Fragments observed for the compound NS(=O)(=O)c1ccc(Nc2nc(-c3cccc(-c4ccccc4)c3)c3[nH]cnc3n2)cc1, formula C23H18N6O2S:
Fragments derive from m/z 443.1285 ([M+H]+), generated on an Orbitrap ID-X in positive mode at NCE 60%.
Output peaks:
93.057:36[C6H7N+] 184.074:40 244.087:23 271.098:23[C17H11N4+] 350.140:67 362.141:999[C23H16N5+] 378.136:180
